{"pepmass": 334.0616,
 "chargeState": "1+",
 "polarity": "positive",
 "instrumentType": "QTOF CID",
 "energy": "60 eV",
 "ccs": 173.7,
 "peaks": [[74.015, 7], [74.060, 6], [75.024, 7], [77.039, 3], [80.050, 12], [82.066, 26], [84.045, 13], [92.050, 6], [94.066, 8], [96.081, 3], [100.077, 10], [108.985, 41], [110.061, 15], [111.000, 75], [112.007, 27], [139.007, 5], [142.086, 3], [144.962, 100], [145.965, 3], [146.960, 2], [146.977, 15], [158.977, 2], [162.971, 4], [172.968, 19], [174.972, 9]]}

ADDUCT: [M+H]+
FORMULA: C14H17Cl2NO4
SMILES: C(O)C1CC(OC)CN1C(=O)COc1cc(Cl)ccc1Cl
